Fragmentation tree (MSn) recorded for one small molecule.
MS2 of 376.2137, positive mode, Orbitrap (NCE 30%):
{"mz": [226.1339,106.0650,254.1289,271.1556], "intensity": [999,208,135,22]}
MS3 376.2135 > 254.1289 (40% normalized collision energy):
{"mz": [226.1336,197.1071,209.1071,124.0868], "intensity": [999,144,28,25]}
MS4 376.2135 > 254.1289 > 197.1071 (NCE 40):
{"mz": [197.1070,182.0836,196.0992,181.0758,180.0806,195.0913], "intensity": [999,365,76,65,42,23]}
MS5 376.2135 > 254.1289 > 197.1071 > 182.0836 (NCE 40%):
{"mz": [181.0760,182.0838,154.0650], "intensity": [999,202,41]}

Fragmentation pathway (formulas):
C22H26N5O+ -(C7H10N2)-> C15H16N3O+ -(C2H3NO)-> C13H13N2+ -(CH3)-> C12H10N2+
1. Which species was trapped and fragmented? [M+H]+
2. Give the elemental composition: C22H25N5O
3. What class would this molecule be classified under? Carboxylic acids and derivatives / Amino acids, peptides, and analogues
4. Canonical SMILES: c1c(C)nc(NC(Cc2ccccc2)C(=O)NCCc2ccncc2)nc1C
